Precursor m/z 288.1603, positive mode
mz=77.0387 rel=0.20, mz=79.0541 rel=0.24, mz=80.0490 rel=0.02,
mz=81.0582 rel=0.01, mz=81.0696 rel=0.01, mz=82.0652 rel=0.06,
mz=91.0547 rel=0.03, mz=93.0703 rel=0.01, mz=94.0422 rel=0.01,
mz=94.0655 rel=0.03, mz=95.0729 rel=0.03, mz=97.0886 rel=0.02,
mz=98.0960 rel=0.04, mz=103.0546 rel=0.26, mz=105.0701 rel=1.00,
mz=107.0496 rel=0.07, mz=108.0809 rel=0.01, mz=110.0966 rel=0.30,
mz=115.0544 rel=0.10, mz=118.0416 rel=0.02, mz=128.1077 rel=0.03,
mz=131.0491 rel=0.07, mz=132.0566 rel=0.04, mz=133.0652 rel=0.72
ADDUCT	[M+H]+
FORMULA	C17H21NO3
DIAGNOSTIC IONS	77.0387 = phenyl
SMILES	O=C(C1CCc2cccc(O)c21)N1CCCC2CC21CO
INSTRUMENT	Bruker timsTOF Pro 2
COLLISION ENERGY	60 eV
CCS	163.4
